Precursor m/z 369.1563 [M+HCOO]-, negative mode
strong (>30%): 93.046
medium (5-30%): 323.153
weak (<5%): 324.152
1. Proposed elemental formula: C18H20N4O2
2. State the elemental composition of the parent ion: C19H21N4O4-
3. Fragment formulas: 323.153 C18H19N4O2-, 93.046 C5H5N2-
4. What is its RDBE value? 11
5. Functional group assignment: amide, urea, benzene ring, pyridine, piperidine
6. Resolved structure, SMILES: O=C(Nc1ccncc1)NC1CCCN(C(=O)c2ccccc2)C1
7. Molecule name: 3-(1-benzoylpiperidin-3-yl)-1-(pyridin-4-yl)urea
8. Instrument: Bruker timsTOF Pro 2
9. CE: stepped 20/40/60 eV
10. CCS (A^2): 189.9
